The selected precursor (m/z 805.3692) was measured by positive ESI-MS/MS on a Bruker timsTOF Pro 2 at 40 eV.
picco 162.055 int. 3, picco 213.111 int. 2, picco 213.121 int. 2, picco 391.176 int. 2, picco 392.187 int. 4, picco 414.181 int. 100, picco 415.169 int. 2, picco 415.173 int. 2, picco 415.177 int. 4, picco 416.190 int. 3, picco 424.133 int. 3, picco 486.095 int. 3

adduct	[2M+Na]+
formula	C23H25N3O3
smiles	c1cc(C(=O)N2CCC(c3c[nH]c4ccc(OC)cc34)CC2)ccc1NC(C)=O
